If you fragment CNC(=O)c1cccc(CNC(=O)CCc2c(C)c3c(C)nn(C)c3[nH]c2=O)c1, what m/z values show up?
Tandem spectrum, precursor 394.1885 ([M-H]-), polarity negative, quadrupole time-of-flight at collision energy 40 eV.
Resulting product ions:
TALL (30-100%): [188.083 [C10H10N3O-] / 202.098 [C11H12N3O-] / 215.070 / 230.093 [C12H12N3O2-] / 376.177 [C21H22N5O2-]]
MEDIUM (5-30%): [148.077 [C9H10NO-] / 176.083 [C9H10N3O-] / 204.114 [C11H14N3O-] / 205.098 [C11H13N2O2-] / 213.078 [C11H9N4O-] / 227.093 [C12H11N4O-] / 228.078 [C12H10N3O2-] / 228.101 / 229.109 [C12H13N4O-] / 374.161 / 394.188 [C21H24N5O3-]]
SHORT (0-5%): [161.059 [C10H9O2-] / 174.067 [C9H8N3O-] / 200.046 / 361.154 [C20H19N5O2-]]
CCS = 195.9
